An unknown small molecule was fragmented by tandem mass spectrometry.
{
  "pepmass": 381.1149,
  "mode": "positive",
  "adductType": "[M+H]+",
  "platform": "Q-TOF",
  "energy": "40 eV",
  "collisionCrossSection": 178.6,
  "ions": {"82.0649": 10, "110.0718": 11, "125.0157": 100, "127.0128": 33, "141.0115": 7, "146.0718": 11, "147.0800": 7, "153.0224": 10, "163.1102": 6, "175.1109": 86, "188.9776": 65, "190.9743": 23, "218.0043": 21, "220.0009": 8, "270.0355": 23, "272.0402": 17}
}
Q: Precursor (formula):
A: C17H22ClN4O2S+
Q: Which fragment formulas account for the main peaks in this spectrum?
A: 270.0355 C12H13ClNO2S+; 188.9776 C7H6ClO2S+; 125.0157 C7H6Cl+
Q: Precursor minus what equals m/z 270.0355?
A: C5H9N3
Q: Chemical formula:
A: C17H21ClN4O2S
Q: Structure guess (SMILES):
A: c1(C)cccc(Cl)c1S(=O)(=O)N1CCC(n2ncc3c2CNC3)CC1
